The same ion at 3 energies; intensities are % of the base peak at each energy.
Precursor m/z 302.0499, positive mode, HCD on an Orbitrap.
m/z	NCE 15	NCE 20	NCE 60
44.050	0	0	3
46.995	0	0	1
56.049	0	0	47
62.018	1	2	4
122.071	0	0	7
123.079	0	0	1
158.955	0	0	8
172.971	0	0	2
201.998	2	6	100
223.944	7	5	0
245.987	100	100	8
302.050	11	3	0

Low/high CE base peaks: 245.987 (C7H9BrN3O2+) / 201.998 (C6H9BrN3+).
1. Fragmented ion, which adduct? [M+H]+
2. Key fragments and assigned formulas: 245.987 C7H9BrN3O2+, 201.998 C6H9BrN3+, 56.049 C3H6N+
3. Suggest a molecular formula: C11H16BrN3O2
4. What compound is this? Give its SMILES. CC(C)(C)OC(=O)N1CCn2c(Br)cnc2C1
